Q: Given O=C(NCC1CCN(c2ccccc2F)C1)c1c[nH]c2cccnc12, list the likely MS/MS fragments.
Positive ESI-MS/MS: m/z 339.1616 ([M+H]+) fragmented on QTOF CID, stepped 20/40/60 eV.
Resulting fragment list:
# MZ	height
117.046	17
122.041	5
124.056	5
145.041	100
158.072	5
176.088	9
178.104	22
195.130	20
339.163	65
